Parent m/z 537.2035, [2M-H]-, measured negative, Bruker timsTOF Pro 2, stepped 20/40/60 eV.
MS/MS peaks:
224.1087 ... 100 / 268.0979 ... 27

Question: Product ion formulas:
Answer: 268.0979 C16H14NO3-, 224.1087 C15H14NO-
Question: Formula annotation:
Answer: C16H15NO3
Question: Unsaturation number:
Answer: 10
Question: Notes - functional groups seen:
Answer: carboxylic acid; amide; benzene ring
Question: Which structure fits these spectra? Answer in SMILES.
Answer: Cc1cccc(C(=O)Nc2cccc(CC(=O)O)c2)c1
